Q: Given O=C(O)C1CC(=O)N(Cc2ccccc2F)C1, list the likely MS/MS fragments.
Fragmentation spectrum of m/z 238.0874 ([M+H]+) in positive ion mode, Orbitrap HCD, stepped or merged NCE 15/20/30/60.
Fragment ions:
83.0292 73
109.0447 999 C7H6F+
142.0495 288 C6H8NO3+
238.0874 311 C12H13FNO3+
